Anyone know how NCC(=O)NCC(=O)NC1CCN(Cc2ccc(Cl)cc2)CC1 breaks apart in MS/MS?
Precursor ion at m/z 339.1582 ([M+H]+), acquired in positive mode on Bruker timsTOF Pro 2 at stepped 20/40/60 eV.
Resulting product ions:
89.039:5 99.000:3 125.016:100 158.130:3 208.090:16 225.116:4 282.138:16 339.158:91
